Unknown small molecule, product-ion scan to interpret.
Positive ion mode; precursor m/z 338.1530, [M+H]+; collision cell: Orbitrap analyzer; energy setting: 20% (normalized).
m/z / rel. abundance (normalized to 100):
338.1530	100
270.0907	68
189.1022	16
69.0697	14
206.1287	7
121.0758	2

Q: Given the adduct [M+H]+, what is the neutral mass? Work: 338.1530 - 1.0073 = 337.1457 Da.
Of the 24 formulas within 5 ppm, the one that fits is C16H23N3O3S (-0.9 ppm, RDBE 7).
Fragment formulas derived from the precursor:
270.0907 C11H16N3O3S+, loss of C5H8
189.1022 C11H13N2O+, loss of C5H11NO2S
69.0697 C5H9+, loss of C11H15N3O3S
Correct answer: CC1CC(NS(=O)(=O)c2cccc(N3CC4COCC4C3)n2)C1 with formula C16H23N3O3S
